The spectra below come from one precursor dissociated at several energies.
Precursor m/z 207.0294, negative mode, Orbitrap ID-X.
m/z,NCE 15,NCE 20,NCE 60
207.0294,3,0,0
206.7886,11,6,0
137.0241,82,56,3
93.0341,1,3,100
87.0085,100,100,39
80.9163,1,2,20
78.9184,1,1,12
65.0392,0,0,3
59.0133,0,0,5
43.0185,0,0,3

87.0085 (C3H3O3-) dominates at low energy and 93.0341 (C6H5O-) at high energy.
1. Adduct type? [M-H]-
2. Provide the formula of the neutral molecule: C10H8O5
3. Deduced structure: CC(=O)C(=O)Oc1ccccc1C(=O)O
